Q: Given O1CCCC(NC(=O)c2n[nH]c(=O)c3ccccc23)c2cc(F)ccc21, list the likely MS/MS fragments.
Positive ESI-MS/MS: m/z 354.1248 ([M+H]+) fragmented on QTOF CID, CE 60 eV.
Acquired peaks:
77.0390; 3 C6H5+
83.0295; 5 C5H4F+
90.0342; 12
91.0546; 4 C7H7+
97.0452; 6 C6H6F+
102.0337; 2 C7H4N+
109.0453; 100 C7H6F+
115.0544; 6 C9H7+
117.0450; 9 C7H5N2+
117.0703; 5 C9H9+
125.0401; 33 C7H6FO+
130.0291; 6 C8H4NO+
137.0400; 2 C8H6FO+
137.0769; 5 C9H10F+
145.0404; 14
146.0484; 3
147.0589; 2 C10H8F+
150.0474; 4
165.0713; 4 C10H10FO+
CCS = 181.2
